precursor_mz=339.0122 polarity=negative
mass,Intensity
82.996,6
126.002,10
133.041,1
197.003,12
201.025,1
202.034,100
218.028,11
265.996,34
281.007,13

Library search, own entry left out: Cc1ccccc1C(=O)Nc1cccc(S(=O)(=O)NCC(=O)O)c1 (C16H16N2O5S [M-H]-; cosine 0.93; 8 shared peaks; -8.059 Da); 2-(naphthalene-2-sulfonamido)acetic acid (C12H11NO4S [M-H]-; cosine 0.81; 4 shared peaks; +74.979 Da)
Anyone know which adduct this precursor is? [M-H]-
Neutral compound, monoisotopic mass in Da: 340.0188
Give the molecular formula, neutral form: C13H12N2O5S2
Peak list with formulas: 281.007 C11H9N2O3S2-, 265.996 C11H8NO3S2-, 202.034 C11H8NOS-, 197.003 C7H5N2O3S-, 126.002 C5H4NOS-, 82.996 C4H3S-
What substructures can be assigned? carboxylic acid; amide; sulfonamide; benzene ring; thiophene
Name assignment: 2-[3-(thiophene-3-amido)benzenesulfonamido]acetic acid
Predicted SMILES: c1cc(NC(=O)c2ccsc2)cc(S(=O)(=O)NCC(=O)O)c1
Instrument: Bruker timsTOF Pro 2
CE: 40 eV
Collision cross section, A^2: 168.9
